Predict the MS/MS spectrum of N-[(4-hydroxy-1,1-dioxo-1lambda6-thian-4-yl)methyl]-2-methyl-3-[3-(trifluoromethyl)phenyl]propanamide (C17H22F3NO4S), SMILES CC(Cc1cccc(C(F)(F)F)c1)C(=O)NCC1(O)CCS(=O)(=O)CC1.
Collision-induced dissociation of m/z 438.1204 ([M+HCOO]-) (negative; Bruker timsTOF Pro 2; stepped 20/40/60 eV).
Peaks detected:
392.1160 (100, C17H21F3NO4S-), 328.1524 (20, C17H21F3NO2-), 300.1211 (8, C15H17F3NO2-), 298.1057 (4, C15H15F3NO2-), 244.0953 (6, C12H13F3NO-), 230.0797 (9, C11H11F3NO-), 213.0533 (3, C11H8F3O-), 159.0428 (2, C8H6F3-)
Ion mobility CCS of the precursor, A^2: 195.9
